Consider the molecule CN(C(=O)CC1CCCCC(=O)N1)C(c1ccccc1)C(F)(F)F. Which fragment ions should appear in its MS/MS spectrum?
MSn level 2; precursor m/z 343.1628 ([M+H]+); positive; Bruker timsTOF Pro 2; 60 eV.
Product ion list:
m/z 67.0552(4.4) (C5H7+); 69.0709(2.9) (C5H9+); 77.0395(3.0); 79.0552(4.5); 81.0706(4.6) (C6H9+); 84.0817(34.5) (C5H10N+); 94.0658(8.2); 95.0497(12.4) (C6H7O+); 109.0462(100.0); 112.0764(23.9) (C6H10NO+); 139.0358(2.5) (C8H5F2+); 159.0426(50.7) (C8H6F3+)
